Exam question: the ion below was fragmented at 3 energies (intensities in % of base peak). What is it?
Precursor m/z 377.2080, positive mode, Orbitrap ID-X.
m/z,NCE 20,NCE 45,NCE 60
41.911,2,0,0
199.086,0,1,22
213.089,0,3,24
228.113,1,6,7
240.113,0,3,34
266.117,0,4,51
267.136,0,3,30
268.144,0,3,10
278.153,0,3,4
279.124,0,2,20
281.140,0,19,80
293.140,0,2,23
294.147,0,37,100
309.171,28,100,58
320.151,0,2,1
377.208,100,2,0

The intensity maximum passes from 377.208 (C21H25N6O+) at low energy to 294.147 (C17H18N4O+) at high energy.
1. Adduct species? [M+H]+
2. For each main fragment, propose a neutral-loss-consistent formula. 309.171 C18H21N4O+; 294.147 C17H18N4O+; 293.140 C17H17N4O+; 281.140 C16H17N4O+; 279.124 C16H15N4O+; 267.136 C14H15N6+; 266.117 C15H14N4O+; 240.113 C14H14N3O+
3. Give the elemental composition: C21H24N6O
4. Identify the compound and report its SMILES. COc1ccccc1-c1c(C)nn2c(NCCCn3ccnc3)cc(C)nc12
